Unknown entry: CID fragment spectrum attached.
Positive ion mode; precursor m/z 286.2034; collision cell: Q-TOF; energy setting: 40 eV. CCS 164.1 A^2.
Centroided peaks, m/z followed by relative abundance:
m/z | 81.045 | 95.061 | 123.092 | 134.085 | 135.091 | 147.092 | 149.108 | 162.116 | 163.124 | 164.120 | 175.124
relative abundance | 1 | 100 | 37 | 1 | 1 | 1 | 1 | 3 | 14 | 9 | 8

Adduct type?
[M+H]+
State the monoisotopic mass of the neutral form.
285.1953
Precursor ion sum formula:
C16H24N5+
Propose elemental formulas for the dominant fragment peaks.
175.124 C11H15N2+, 164.120 C9H14N3+, 163.124 C10H15N2+, 123.092 C7H11N2+, 95.061 C5H7N2+
Determine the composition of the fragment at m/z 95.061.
C5H7N2+
How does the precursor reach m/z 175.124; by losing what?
C5H9N3
Assigned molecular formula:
C16H23N5
What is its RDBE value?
8
Which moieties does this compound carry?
tertiary amine, pyrrolidine, imidazole, pyrazole
Predicted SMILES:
C1CCc2nc(C3CCCN3Cc3ccnn3C)[nH]c2C1
